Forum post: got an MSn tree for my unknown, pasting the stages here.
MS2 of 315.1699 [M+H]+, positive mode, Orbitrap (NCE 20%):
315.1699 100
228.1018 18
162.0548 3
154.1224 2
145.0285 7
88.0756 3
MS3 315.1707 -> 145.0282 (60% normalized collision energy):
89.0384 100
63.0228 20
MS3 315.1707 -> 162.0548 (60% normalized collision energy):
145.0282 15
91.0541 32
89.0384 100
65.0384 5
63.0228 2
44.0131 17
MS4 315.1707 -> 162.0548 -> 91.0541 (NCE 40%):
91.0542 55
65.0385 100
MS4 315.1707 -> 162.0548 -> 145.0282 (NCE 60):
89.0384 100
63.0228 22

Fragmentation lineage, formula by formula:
C18H23N2O3+ -(C9H18N2O)-> C9H5O2+
C18H23N2O3+ -(C9H15NO)-> C9H8NO2+ -(C2HNO2)-> C7H7+
C18H23N2O3+ -(C9H15NO)-> C9H8NO2+ -(H3N)-> C9H5O2+
Question: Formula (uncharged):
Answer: C18H22N2O3
Question: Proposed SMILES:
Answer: c1cccc2oc(C(=O)NCC3(N4CCOCC4)CCC3)cc12
